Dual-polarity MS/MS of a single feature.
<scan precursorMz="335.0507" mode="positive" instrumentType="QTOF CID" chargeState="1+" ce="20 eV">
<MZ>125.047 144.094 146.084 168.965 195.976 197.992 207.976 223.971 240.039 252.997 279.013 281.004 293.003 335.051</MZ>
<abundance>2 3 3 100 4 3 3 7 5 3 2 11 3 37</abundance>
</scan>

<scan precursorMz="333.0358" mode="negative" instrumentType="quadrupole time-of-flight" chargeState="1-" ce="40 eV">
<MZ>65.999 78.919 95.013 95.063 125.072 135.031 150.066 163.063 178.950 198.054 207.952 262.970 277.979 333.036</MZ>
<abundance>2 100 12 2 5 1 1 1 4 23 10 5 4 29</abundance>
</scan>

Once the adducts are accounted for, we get 334.0434 from 335.0507 as [M+H]+, 334.0431 from 333.0358 as [M-H]-.
{"formula": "C14H15BrN4O", "fragments": "from the [M-H]- precursor, 262.970 C10H6BrN3O-, 198.054 C10H6N4O-, 178.950 C8H4Br-, 95.013 C3HN3O-, 78.919 Br-", "smiles": "O=C(c1c[nH]nn1)N(Cc1cccc(Br)c1)CC1CC1"}
